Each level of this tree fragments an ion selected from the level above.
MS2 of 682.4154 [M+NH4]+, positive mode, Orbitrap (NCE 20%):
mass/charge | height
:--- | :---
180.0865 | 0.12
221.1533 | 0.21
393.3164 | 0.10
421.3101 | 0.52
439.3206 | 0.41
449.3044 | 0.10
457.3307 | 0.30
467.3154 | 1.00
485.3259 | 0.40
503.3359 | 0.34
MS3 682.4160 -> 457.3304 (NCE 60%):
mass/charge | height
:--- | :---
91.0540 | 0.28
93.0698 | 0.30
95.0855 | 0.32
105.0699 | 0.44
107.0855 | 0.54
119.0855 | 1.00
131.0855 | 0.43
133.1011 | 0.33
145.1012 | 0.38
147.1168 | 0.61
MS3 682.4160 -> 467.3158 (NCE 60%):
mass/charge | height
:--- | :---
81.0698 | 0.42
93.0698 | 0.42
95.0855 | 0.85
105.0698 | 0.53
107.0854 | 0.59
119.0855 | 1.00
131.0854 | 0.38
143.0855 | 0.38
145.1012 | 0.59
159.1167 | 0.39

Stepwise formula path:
C36H60NO11+ -(C7H15NO7)-> C29H45O4+
C36H60NO11+ -(C6H17NO7)-> C30H43O4+
Predicted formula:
C36H56O11
Suggested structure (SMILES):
CC1CCC2(C(=O)OC3OC(CO)C(O)C(O)C3O)CCC3(C)C(=CCC4C5(C)CCC(O)C(C)(C(=O)O)C5CCC43C)C2C1(C)O
Which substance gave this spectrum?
Ilexsaponin A1
